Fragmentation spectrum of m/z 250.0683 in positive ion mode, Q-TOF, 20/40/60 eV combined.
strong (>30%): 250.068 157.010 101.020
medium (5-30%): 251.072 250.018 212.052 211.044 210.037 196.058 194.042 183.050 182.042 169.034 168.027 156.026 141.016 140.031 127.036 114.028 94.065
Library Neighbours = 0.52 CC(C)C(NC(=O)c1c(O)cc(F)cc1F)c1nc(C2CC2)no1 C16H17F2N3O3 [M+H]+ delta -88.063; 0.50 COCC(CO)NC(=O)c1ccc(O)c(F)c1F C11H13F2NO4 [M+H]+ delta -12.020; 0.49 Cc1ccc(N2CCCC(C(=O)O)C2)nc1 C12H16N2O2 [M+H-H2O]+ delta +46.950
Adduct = [M+H]+
Neutral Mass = 249.0601
Formula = C13H9F2NO2
Smiles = C#CCN(CC#C)C(=O)c1c(O)cc(F)cc1F
